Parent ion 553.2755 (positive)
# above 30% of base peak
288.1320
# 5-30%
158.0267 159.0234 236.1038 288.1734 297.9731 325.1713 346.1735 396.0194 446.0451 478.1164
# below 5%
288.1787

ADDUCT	[2M+Na]+
FORMULA	C13H19N3O3
NAME	N-methyl-2-[1-(6-methyl-2-oxo-1,2-dihydropyridin-3-yl)-N-propylformamido]acetamide
SMILES	CCCN(CC(=O)NC)C(=O)c1ccc(C)[nH]c1=O
INSTRUMENT	Bruker timsTOF Pro 2
COLLISION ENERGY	20/40/60 eV combined
CCS	210.4
